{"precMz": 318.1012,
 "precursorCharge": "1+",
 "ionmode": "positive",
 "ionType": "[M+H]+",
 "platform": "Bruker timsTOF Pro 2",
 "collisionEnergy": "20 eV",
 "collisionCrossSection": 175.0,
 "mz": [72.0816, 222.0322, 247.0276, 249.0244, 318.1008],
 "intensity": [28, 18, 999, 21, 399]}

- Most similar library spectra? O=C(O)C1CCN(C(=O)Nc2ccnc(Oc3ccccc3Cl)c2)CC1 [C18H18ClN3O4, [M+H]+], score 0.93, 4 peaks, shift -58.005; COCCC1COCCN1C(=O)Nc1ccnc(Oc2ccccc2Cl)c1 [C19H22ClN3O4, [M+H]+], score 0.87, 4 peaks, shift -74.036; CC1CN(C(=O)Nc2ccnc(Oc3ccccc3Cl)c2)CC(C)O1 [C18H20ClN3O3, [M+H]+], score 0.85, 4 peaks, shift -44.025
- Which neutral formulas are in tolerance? C9H16ClN9S (+0.4 ppm), C8H18Cl2FN7O (+1.7 ppm), C16H16ClN3O2 (+2.6 ppm), C10H16F4N3O2P (+7.2 ppm), C12H20N3O3PS (-7.5 ppm); 54 CHNOPSFCl formulas within 10 ppm
- Provide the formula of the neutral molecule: C16H16ClN3O2
- Formula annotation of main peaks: 247.0276 C12H8ClN2O2+
- Can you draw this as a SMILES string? O=C(Nc1ccnc(Oc2ccccc2Cl)c1)N1CCCC1
